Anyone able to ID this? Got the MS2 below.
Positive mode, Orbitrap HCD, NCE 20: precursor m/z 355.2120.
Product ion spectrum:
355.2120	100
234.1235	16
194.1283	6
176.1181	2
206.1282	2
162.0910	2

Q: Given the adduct [M+H]+, what is the neutral mass? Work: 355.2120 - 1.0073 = 354.2047 Da.
Mass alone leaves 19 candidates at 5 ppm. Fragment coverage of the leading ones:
C15H27ClN8 0.0 ppm, 94%
C10H24F2N10O2 -1.3 ppm, 66%
C13H23FN10O +1.9 ppm, 100%
C20H26N4O2 -2.4 ppm, 100%
C13H26N10S -4.3 ppm, 94%
Fragment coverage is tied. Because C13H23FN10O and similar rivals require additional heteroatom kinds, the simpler C20H26N4O2 is chosen (-2.4 ppm; RDBE 10).
Here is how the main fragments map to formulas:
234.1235 C12H16N3O2+, loss of C8H11N
194.1283 C10H16N3O+, loss of C10H11NO
Fragments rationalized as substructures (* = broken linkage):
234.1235 *C(=O)Cn1c(N2CCCCC2)nc(C)cc1=O
194.1283 *n1c(N2CCCCC2)nc(C)cc1=O
This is N-METHYL-2-[4-METHYL-6-OXO-2-(PIPERIDIN-1-YL)-1,6-DIHYDROPYRIMIDIN-1-YL]-N-(3-METHYLPHENYL)ACETAMIDE (C20H26N4O2): Cc1cccc(N(C)C(=O)Cn2c(N3CCCCC3)nc(C)cc2=O)c1
